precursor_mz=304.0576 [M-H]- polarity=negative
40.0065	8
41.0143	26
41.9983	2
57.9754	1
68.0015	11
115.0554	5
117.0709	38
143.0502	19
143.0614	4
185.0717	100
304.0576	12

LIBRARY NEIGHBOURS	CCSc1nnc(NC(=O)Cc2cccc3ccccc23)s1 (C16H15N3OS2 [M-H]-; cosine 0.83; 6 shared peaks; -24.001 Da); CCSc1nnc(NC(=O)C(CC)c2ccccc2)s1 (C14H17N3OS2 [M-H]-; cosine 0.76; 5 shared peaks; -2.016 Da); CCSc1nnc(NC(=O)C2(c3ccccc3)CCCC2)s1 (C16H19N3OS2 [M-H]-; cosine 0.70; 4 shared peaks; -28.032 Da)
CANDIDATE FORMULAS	C14H15N3OS2 (-2.5 ppm), C8H12ClN7O4 (+3.1 ppm), C14H7N7O2 (-4.1 ppm); 30 CHNOPSFCl formulas within 5 ppm
FORMULA	C14H15N3OS2
FRAGMENTS	143.0502 C10H7O-; 117.0709 C9H9-; 115.0554 C9H7-
GROUPS	amide, thioether, benzene ring
SMILES	CCSc1nnc(NC(=O)C2CC2c2ccccc2)s1
INSTRUMENT	Orbitrap ID-X, MSn scans merged into one pseudo-MS2
COLLISION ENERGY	NCE 20/30/40/60 merged
